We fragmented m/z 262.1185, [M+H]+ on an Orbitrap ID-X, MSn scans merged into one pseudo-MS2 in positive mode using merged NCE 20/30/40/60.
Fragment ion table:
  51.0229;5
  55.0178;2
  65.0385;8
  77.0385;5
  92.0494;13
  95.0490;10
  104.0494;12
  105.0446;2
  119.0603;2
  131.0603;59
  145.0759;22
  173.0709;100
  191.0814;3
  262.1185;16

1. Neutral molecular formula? C13H15N3O3
2. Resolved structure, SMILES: CC(NC(=O)CCc1nc2ccccc2[nH]1)C(=O)O
